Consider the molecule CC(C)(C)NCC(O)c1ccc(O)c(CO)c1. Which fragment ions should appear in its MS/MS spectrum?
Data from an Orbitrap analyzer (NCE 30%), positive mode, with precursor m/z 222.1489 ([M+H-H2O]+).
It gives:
	(57.0696 : 0.070) = C4H9+
	(121.0644 : 0.037) = C8H9O+
	(130.0648 : 0.031) = C9H8N+
	(133.0519 : 0.028) = C8H7NO+
	(148.0753 : 1.000) = C9H10NO+
	(166.0860 : 0.046) = C9H12NO2+
